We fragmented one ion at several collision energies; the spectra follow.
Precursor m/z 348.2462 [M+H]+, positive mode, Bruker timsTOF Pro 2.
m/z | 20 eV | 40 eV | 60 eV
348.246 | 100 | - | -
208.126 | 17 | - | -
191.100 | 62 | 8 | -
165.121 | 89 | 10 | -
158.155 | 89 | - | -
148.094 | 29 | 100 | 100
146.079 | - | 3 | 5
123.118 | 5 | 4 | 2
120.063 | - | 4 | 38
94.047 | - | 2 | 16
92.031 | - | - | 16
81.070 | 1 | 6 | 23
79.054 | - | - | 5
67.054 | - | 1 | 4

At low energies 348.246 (C17H32F2N3O2+) dominates the spectrum; 148.094 (C7H12F2N+) does so at high energies.
MS2 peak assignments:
208.126 C8H16F2N3O+, 191.100 C8H13F2N2O+, 165.121 C7H15F2N2+, 158.155 C9H20NO+, 148.094 C7H12F2N+, 120.063 C5H8F2N+, 94.047 C3H6F2N+, 92.031 C3H4F2N+
What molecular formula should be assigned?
C17H31F2N3O2
In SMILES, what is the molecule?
CC(CO)(NC(=O)NC1CCN(CC(F)F)CC1)C1CCCCC1
